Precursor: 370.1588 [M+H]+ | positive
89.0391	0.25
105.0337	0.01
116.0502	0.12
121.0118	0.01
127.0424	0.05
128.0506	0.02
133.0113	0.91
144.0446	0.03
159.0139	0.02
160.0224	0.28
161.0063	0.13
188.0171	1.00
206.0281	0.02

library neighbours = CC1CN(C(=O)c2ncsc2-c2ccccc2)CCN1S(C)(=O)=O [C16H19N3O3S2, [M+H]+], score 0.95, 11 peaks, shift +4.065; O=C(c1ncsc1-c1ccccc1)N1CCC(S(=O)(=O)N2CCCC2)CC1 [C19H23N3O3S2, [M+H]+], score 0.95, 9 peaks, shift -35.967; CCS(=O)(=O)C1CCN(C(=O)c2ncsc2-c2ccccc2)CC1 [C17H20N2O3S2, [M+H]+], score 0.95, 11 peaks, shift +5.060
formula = C20H23N3O2S
fragments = 188.0171 C10H6NOS+, 160.0224 C9H6NS+
smiles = O=C(NCC1CC1)C1CCCN(C(=O)c2ncsc2-c2ccccc2)C1
instrument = Bruker timsTOF Pro 2
collision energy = 60 eV
ccs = 191.5
